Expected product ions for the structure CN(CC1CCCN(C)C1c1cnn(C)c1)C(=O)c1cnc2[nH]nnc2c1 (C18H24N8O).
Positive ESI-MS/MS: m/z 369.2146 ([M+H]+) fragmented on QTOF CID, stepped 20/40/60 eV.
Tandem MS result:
s, above 30% of base peak at m/z 95.0605 [C5H7N2+] 119.0242 135.0921 [C8H11N2+] 192.1502 [C11H18N3+] 369.2151 [C18H25N8O+].
m, 5-30% at m/z 110.0966 [C7H12N+] 147.0304 [C6H3N4O+] 149.1077 [C9H13N2+].
Collision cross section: 194.2
